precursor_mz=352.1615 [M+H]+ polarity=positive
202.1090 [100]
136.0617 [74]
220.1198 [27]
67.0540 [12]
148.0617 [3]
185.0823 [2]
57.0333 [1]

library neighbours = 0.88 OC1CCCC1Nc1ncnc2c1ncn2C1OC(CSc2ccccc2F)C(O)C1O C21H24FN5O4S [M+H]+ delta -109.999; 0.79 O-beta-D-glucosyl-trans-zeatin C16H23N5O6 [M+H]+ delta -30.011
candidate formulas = C15H21N5O5 (-0.1 ppm), C21H19F2N3 (-1.4 ppm), C12H25ClF3N3O3 (+1.6 ppm), C8H18F5N9O (-3.5 ppm); 26 CHNOPSFCl formulas within 5 ppm
formula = C15H21N5O5
precursor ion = C15H22N5O5+
fragments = 220.1198 C10H14N5O+; 202.1090 C10H12N5+; 148.0617 C6H6N5+; 136.0617 C5H6N5+; 67.0540 C5H7+
neutral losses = C5H8O4 (an anhydropentose) to 220.1198
diagnostic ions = 136.0617 = protonated adenine
rdbe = 8
class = Purine nucleosides
smiles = OCC1OC(n2cnc3c(NC4CCCC4O)ncnc32)C(O)C1O
name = N-2-Hydroxycyclopentyladenosine
instrument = Orbitrap ID-X
collision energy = NCE 60
